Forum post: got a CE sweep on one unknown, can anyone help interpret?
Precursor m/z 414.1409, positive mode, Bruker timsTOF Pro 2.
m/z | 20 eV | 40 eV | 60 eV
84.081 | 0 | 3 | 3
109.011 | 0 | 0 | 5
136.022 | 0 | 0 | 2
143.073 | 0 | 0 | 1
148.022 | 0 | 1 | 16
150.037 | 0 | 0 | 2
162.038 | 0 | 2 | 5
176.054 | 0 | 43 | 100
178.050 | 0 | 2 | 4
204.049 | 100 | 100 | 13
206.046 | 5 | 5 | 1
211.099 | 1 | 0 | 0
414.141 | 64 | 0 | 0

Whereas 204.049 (C11H10NOS+) is the most intense fragment under gentle conditions, 176.054 (C10H10NS+) prevails under harsh ones.
ADDUCT: [M+H]+
FRAGMENTS: 204.049 C11H10NOS+, 176.054 C10H10NS+, 148.022 C8H6NS+
FORMULA: C22H24ClN3OS
SMILES: C1CC(Nc2ccccc2Cl)CCN1C(=O)CCCc1nc2ccccc2s1
